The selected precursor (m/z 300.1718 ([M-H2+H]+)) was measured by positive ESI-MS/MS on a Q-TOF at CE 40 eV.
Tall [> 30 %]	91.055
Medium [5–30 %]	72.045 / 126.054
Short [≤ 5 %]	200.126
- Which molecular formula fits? C17H23N3O2
- Top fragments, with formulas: 126.054 C6H8NO2+; 91.055 C7H7+; 72.045 C3H6NO+
- Loss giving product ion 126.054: C11H14N2
- What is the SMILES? CC1CN(C)c2ccccc2CN1C(=O)C1CCNC(=O)C1
